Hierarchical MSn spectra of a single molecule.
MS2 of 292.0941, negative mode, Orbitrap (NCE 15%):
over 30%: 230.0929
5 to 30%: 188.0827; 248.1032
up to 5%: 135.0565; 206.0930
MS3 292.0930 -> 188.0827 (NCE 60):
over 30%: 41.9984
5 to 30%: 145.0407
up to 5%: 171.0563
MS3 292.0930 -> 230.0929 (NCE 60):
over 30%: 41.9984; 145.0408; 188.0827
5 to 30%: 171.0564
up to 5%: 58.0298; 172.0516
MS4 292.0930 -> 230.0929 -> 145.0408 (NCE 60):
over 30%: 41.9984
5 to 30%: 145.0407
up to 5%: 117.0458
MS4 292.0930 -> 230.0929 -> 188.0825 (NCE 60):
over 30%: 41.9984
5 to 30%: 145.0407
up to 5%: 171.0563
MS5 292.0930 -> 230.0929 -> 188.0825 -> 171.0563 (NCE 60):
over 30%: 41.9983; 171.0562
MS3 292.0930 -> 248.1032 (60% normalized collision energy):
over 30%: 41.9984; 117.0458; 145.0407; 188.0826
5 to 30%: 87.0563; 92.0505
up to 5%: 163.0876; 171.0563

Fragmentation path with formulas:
C13H14N3O5- -(C3H4O4)-> C10H10N3O-
C13H14N3O5- -(CH2O3)-> C12H12N3O2- -(C4H7NO)-> C8H5N2O-
C13H14N3O5- -(CH2O3)-> C12H12N3O2- -(C2H2O)-> C10H10N3O- -(H3N)-> C10H7N2O-
C13H14N3O5- -(CO2)-> C12H14N3O3-
ADDUCT: [M-H]-
FORMULA: C13H15N3O5
NP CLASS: Alkaloids > Anthranilic acid alkaloids
SMILES: CC(NC(=O)CC(=O)O)C(=O)Nc1ccccc1C(N)=O
NAME: 3-[[1-(2-carbamoylanilino)-1-oxopropan-2-yl]amino]-3-oxopropanoic acid
REPORTED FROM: Penicillium chrysogenum
